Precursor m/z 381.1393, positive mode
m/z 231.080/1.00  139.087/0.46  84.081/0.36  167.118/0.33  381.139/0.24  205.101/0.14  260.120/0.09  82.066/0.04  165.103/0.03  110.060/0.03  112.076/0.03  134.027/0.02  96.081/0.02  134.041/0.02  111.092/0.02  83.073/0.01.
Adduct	[M+H]+
Formula	C17H21FN4O3S
Diagnostic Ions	84.081 = tetrahydropyridinium (piperidine type)
Rdbe	9
Smiles	N#Cc1ccc(CNC(=O)N2CCCC(N3CCCS3(=O)=O)C2)cc1F
Instrument	Bruker timsTOF Pro 2
Collision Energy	20/40/60 eV combined
Ccs	186.7
